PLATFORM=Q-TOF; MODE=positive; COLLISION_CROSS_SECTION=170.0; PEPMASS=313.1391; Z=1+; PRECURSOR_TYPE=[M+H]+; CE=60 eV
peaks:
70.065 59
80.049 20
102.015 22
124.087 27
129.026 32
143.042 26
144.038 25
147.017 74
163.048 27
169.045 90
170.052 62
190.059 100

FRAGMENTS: 190.059 C7H7F3N3+, 170.052 C7H6F2N3+, 147.017 C5H2F3N2+, 129.026 C5H3F2N2+, 124.087 C6H10N3+
FORMULA: C13H15F3N6
GROUPS: aniline nitrogen, pyrimidine, trifluoromethyl
SMILES: CC(C)c1nnc2n1CCN(c1nccc(C(F)(F)F)n1)C2
